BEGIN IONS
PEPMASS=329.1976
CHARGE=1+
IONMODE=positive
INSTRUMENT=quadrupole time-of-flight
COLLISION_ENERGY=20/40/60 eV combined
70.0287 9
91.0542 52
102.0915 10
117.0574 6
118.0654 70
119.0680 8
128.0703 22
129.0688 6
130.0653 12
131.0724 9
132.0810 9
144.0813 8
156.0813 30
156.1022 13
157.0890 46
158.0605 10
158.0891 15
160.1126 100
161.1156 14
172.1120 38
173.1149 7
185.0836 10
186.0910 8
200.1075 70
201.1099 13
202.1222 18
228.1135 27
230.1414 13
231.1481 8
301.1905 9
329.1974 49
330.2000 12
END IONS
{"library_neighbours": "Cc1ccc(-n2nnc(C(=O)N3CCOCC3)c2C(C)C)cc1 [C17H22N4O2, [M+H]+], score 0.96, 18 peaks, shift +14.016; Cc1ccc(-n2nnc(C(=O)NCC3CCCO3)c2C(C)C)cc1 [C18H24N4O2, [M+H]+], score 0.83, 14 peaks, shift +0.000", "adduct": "[M+H]+", "candidate_formulas": "C18H24N4O2 (+1.2 ppm), C15H25FN4O3 (-2.3 ppm), C17H29ClN2O2 (-4.4 ppm), C15H28N4O2S (-9.1 ppm); 31 CHNOPSFCl formulas within 10 ppm", "formula": "C18H24N4O2", "fragments": "228.1135 C13H14N3O+; 128.0703 C6H10NO2+; 91.0542 C7H7+", "groups": "amide, benzene ring, morpholine", "smiles": "Cc1ccc(-n2nnc(C(=O)N3CCOC(C)C3)c2C(C)C)cc1", "name": "2-methyl-4-[1-(4-methylphenyl)-5-(propan-2-yl)-1H-1,2,3-triazole-4-carbonyl]morpholine"}
